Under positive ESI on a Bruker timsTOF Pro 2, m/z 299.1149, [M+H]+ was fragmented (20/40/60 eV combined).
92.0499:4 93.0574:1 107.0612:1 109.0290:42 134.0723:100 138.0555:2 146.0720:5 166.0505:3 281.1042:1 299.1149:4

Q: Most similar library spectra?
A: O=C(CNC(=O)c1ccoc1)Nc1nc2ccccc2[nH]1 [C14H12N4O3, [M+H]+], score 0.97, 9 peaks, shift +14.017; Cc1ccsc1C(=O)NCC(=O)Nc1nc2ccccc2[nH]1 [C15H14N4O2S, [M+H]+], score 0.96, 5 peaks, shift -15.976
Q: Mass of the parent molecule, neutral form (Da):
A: 298.1066
Q: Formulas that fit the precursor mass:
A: C10H17F3N4OS (+0.4 ppm), C12H15FN4O4 (-0.4 ppm), C8H20ClN6O2P (+0.8 ppm), C15H14N4O3 (+3.5 ppm); 37 CHNOPSFCl formulas within 10 ppm
Q: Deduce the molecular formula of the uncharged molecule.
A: C15H14N4O3
Q: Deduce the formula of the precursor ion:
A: C15H15N4O3+
Q: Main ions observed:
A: 146.0720 C8H8N3+; 134.0723 C7H8N3+; 109.0290 C6H5O2+; 92.0499 C6H6N+
Q: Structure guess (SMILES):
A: Cc1occc1C(=O)NCC(=O)Nc1nc2ccccc2[nH]1
Q: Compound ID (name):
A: N-(1H-1,3-benzodiazol-2-yl)-2-[(2-methylfuran-3-yl)formamido]acetamide
